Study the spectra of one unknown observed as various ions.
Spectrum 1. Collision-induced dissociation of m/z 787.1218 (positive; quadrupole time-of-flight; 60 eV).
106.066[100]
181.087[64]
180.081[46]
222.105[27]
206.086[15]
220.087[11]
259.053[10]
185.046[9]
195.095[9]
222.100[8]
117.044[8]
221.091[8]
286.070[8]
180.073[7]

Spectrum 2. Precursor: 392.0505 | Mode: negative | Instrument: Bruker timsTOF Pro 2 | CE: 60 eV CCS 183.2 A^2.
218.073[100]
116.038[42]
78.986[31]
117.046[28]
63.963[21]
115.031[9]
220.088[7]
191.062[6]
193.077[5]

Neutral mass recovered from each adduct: 393.0573 from 787.1218 as [2M+H]+, 393.0578 from 392.0505 as [M-H]-.
- Which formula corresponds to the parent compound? C15H15N5O4S2
- Key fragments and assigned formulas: from the [M-H]- precursor, 78.986 CH3O2S-; 63.963 O2S-
- Give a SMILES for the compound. CS(=O)(=O)Cc1ccccc1NS(=O)(=O)c1cccc(-n2cnnn2)c1
